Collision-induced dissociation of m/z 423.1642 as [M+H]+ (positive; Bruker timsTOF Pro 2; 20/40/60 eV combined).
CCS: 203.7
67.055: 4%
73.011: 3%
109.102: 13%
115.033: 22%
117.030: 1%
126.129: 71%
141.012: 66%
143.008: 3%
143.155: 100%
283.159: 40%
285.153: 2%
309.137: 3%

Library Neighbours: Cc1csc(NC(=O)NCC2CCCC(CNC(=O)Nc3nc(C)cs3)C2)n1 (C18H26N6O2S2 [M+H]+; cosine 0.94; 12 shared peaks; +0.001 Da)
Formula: C18H26N6O2S2
Rdbe: 9
Smiles: Cc1cnc(NC(=O)NCC2CCCC(CNC(=O)Nc3ncc(C)s3)C2)s1
